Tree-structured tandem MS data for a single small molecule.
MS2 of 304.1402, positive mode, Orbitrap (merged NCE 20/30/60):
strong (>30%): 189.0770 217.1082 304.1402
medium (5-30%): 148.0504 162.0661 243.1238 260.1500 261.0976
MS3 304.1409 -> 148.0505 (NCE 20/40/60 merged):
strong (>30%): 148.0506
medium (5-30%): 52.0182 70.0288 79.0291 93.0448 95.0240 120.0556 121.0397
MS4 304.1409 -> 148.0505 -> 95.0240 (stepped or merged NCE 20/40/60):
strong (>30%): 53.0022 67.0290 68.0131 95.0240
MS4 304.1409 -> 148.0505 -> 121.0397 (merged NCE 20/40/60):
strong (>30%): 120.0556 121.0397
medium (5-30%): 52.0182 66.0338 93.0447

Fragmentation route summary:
C14H18N5O3+ -(C7H12N2O2)-> C7H6N3O+ -(C3H3N)-> C4H3N2O+
C14H18N5O3+ -(C7H12N2O2)-> C7H6N3O+ -(CHN)-> C6H5N2O+
1. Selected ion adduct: [M+H]+
2. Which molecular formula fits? C14H17N5O3
3. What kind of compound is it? Organoheterocyclic compounds > Diazinanes > Piperazines
4. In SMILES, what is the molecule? CCn1cc(C(=O)O)c(=O)c2cnc(N3CCNCC3)nc21
5. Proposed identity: pipemidic acid
